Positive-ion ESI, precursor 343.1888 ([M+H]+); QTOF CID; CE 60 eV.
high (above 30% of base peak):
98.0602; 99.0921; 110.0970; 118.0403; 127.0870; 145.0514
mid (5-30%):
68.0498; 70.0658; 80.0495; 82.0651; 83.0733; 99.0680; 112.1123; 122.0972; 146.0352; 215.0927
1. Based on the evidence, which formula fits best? C17H22N6O2
2. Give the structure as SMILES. CN1CCC(N2CCC(NC(=O)c3ccc4nc[nH]c4n3)CC2)C1=O
